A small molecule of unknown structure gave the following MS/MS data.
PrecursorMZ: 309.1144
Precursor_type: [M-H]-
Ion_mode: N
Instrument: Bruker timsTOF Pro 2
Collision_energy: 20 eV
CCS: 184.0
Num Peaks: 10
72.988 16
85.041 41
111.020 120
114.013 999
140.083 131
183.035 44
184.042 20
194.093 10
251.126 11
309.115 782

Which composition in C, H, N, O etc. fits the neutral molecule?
C12H18N6O2S
In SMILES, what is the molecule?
CC(NC(=O)Nc1nnc(C)s1)c1nc(C(C)(C)C)no1
